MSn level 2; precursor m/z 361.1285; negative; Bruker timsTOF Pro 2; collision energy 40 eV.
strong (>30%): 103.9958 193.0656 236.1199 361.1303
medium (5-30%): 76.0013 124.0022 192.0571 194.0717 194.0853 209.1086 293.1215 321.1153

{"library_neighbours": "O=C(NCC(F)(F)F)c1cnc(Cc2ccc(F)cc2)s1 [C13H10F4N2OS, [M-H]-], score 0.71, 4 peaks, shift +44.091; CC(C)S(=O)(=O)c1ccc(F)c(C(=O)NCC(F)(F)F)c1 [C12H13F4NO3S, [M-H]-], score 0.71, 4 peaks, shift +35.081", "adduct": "[M-H]-", "candidate_formulas": "C18H17F3N4O (+0.9 ppm), C14H24FN4O2PS (+4.5 ppm), C20H26O2S2 (-4.5 ppm), C16H19FN6OS (+9.0 ppm); 98 CHNOPSFCl formulas within 10 ppm", "formula": "C18H17F3N4O", "fragments": "236.1199 C15H14N3-, 194.0717 C12H8N3-, 103.9958 C3F2NO-", "smiles": "FC(F)(F)CNC(=O)c1cc(-c2ccccc2)nc2c1cnn2C(C)C"}
